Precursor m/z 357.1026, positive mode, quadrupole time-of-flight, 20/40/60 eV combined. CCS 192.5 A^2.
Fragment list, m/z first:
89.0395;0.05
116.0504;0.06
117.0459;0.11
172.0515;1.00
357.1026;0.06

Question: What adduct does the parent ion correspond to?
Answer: [M+H]+
Question: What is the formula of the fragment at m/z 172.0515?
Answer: C9H6N3O+
Question: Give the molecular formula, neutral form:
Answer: C17H16N4O3S
Question: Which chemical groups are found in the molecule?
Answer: amide, sulfone, benzene ring
Question: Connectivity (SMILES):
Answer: Cc1ccc(S(C)(=O)=O)cc1NC(=O)c1cnn(-c2ccccc2)n1
